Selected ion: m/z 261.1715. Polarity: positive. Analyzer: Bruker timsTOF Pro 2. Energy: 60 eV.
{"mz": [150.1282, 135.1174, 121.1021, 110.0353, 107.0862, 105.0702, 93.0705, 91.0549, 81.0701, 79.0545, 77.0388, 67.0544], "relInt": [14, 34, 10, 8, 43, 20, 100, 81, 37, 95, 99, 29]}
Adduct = [M+H]+
Candidate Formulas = C14H20N4O (+2.0 ppm), C11H21FN4O2 (-2.4 ppm), C13H25ClN2O (-5.1 ppm), C13H24O5 (+7.1 ppm); 8 CHNOPSFCl formulas within 10 ppm
Formula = C14H20N4O
Fragments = 135.1174 C10H15+, 107.0862 C8H11+, 93.0705 C7H9+, 81.0701 C6H9+, 79.0545 C6H7+
Groups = urea; pyrazole
Smiles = O=C(Nc1cn[nH]c1)N1CC2CC3CC(C2)CC1C3
